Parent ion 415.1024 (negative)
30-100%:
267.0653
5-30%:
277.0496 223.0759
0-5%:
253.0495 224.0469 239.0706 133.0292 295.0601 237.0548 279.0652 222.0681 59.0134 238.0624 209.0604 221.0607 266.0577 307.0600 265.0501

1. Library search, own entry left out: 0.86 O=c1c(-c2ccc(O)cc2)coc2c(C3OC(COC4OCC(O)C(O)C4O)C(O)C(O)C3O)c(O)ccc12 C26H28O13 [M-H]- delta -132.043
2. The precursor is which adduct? [M-H]-
3. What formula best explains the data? C21H20O9
4. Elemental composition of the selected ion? C21H19O9-
5. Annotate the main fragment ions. 277.0496 C17H9O4-, 267.0653 C16H11O4-, 253.0495 C15H9O4-, 239.0706 C15H11O3-, 224.0469 C14H8O3-, 223.0759 C15H11O2-
6. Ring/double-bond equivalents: 12
7. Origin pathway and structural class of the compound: Shikimates and Phenylpropanoids; Isoflavonoids
8. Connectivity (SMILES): O=c1c(-c2ccc(O)cc2)coc2c(C3OC(CO)C(O)C(O)C3O)c(O)ccc12
9. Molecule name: Puerarin
10. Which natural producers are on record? Pueraria montana, Pueraria tuberosa, Pueraria edulis, Pueraria calycina
11. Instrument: Orbitrap ID-X
12. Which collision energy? 60% (normalized)
